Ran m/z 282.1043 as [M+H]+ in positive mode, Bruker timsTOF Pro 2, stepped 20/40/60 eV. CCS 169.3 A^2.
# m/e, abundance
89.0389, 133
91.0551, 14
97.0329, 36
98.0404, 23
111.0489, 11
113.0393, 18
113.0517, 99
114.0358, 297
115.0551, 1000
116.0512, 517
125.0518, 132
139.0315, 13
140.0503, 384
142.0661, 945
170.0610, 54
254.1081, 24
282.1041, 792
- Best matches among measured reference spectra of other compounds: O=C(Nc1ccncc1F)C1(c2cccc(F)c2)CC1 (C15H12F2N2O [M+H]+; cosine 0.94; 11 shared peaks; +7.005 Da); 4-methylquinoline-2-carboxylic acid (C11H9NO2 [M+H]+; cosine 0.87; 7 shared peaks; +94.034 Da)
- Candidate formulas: C16H12FN3O (+2.1 ppm), C9H9F2N9 (+7.6 ppm), C11H18F2NO3P (-7.9 ppm); 25 CHNOPSFCl formulas within 10 ppm
- Provide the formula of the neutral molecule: C16H12FN3O
- State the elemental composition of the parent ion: C16H13FN3O+
- Proposed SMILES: N#Cc1ccc(C2(C(=O)Nc3ccncc3F)CC2)cc1
